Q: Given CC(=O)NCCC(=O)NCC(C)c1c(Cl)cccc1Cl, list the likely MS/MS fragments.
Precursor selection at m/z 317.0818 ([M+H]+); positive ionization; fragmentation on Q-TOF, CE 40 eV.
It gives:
strong (>30%): 158.977 [C7H5Cl2+]
medium (5-30%): 187.008 [C9H9Cl2+] 114.055 [C5H8NO2+] 72.045 [C3H6NO+]
weak (<5%): 258.044 [C12H14Cl2NO+] 204.035 [C9H12Cl2N+]
CCS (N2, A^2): 169.5
